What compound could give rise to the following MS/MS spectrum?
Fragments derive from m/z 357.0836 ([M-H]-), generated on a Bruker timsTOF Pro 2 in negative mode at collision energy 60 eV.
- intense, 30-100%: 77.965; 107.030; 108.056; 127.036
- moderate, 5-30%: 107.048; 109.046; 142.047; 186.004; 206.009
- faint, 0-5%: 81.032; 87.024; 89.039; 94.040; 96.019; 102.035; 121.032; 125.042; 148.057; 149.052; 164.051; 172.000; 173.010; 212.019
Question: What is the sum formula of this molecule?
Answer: C14H16F2N4O3S
Question: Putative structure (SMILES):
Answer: Cc1ccc(S(=O)(=O)NCC2CCC(c3ncn[nH]3)O2)c(F)c1F
